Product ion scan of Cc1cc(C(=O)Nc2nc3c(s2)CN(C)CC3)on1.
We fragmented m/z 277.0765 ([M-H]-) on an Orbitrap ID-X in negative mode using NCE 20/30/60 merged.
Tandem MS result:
{41.003=0.16; 149.018=0.14; 168.059=0.14; 192.059=0.25; 234.034=0.13; 277.075=1.00}
